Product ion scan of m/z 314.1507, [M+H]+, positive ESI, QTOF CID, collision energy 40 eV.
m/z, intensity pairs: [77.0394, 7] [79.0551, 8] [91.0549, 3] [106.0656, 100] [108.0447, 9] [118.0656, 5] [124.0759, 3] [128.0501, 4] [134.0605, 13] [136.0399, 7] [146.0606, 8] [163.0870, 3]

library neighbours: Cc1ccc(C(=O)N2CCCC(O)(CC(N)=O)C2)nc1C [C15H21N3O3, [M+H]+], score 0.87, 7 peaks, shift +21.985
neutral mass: 313.1426
formula: C17H19N3O3
fragments: 146.0606 C9H8NO+; 136.0399 C7H6NO2+; 134.0605 C8H8NO+; 108.0447 C6H6NO+; 106.0656 C7H8N+
smiles: Cc1cnc(C(=O)NC2CCOC2c2ccc(=O)[nH]c2)cc1C
